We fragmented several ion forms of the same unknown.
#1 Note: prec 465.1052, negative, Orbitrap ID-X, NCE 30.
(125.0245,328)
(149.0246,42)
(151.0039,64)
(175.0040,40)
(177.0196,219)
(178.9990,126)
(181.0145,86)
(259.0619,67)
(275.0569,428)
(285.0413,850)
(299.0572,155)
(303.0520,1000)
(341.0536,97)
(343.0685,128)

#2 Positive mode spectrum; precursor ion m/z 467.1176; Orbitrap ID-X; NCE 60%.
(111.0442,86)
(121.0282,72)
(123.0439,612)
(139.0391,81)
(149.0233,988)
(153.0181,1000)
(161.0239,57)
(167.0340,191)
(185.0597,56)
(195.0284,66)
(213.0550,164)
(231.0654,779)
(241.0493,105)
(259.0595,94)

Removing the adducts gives 466.1125 from 465.1052 as [M-H]-; 466.1103 from 467.1176 as [M+H]+.
What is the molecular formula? C21H22O12
Fragment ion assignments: from the [M+H]+ precursor, 231.0654 C13H11O4+; 167.0340 C8H7O4+; 153.0181 C7H5O4+; 149.0233 C8H5O3+; 123.0439 C7H7O2+
What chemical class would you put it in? Phenylpropanoids and polyketides / Flavonoids
Which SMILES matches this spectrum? O=C1c2c(O)cc(OC3OC(CO)C(O)C(O)C3O)cc2OC(c2ccc(O)c(O)c2)C1O
What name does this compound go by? Taxifolin 7-glucoside
Taxonomic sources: Rhododendron prunifolium, Rhododendron bakeri
